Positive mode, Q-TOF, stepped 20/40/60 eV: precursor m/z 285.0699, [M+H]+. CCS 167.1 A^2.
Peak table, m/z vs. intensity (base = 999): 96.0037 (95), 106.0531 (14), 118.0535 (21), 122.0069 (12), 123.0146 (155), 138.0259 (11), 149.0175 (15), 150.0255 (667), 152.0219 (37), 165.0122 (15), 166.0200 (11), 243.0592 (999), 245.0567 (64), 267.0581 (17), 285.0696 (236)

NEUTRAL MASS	284.0619
CANDIDATE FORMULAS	C10H15F3N2S2 (-0.9 ppm), C15H12N2O2S (+2.4 ppm), C12H16ClF3S (+4.5 ppm), C11H12N2O7 (-6.4 ppm); 45 CHNOPSFCl formulas within 10 ppm
FORMULA	C15H12N2O2S
FRAGMENTS	243.0592 C13H11N2OS+; 150.0255 C7H6N2S+; 123.0146 C6H5NS+
NAME	N-(6-phenoxy-1,3-benzothiazol-2-yl)acetamide
SMILES	CC(=O)Nc1nc2ccc(Oc3ccccc3)cc2s1
